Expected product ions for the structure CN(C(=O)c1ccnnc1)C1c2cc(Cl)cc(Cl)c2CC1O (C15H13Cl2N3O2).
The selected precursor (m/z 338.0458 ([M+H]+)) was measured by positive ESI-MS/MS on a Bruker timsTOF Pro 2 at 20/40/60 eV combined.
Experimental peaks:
<peaks>
80.037 (5) C4H4N2+
81.045 (66) C4H5N2+
82.029 (11) C4H4NO+
83.061 (6)
107.024 (5) C5H3N2O+
109.040 (57) C5H5N2O+
131.049 (10) C9H7O+
138.067 (37) C6H8N3O+
166.018 (10)
170.977 (12) C8H5Cl2+
182.977 (4) C9H5Cl2+
198.972 (5) C9H5Cl2O+
230.014 (23) C10H10Cl2NO+
338.046 (100) C15H14Cl2N3O2+
</peaks>
Collision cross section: 182.1
